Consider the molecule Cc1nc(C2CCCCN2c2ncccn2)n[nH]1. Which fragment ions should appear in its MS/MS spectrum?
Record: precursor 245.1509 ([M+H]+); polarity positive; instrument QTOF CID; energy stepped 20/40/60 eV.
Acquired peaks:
m/z;Int.;annotation
79.0300;11;C4H3N2+
81.0453;4;C4H5N2+
84.0569;5;C3H6N3+
96.0564;6;C4H6N3+
106.0409;2;C5H4N3+
108.0567;30;C5H6N3+
120.0563;2;C6H6N3+
122.0721;4;C6H8N3+
133.0643;3;C7H7N3+
134.0724;35;C7H8N3+
138.1035;3;C7H12N3+
148.0883;63;C8H10N3+
150.1038;34;C8H12N3+
162.1039;62;C9H12N3+
245.1518;100;C12H17N6+
Ion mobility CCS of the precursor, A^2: 152.4
